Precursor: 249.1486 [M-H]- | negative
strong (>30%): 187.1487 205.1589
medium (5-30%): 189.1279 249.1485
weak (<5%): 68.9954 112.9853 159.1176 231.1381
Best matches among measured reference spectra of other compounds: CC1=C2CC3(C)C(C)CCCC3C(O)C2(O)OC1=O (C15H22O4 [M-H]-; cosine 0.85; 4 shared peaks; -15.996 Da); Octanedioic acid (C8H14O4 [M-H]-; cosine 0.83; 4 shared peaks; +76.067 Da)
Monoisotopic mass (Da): 250.1569
Neutral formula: C15H22O3
Main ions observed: 231.1381 C15H19O2-, 205.1589 C14H21O-, 189.1279 C13H17O-, 187.1487 C14H19-, 159.1176 C12H15-
Neutral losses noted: H2O (water) to 231.1381, CO2 (carbon dioxide) to 205.1589
What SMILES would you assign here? CC1CCC2C(C(=O)O)=CC3(O)CC(C)(C)CC123
Which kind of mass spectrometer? Orbitrap ID-X
Energy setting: 45% (normalized)
